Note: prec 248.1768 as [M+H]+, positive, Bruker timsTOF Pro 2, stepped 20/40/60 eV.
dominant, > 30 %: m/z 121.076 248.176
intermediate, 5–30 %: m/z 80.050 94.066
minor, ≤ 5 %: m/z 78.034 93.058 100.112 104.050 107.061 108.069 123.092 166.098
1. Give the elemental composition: C14H21N3O
2. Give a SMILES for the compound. CN(Cc1ccncc1)C(=O)NC1CCCCC1
